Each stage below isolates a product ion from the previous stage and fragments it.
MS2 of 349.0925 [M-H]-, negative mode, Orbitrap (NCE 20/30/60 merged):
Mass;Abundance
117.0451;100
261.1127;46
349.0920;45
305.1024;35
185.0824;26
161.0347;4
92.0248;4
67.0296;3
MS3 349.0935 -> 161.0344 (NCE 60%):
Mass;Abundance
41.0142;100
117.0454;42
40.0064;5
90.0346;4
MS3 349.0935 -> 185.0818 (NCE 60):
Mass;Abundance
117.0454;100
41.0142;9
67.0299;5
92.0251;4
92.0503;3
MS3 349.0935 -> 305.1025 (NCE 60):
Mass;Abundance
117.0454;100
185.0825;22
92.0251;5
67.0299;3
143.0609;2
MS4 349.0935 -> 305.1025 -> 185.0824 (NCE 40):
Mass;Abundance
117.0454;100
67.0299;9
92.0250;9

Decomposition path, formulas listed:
C18H13N4O4- -(CO2)-> C17H13N4O2- -(C7H4O2)-> C10H9N4-
- State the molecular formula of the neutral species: C18H14N4O4
- Give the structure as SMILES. O=C(O)c1ccc(Nc2ccnc(Nc3cccc(C(=O)O)c3)n2)cc1
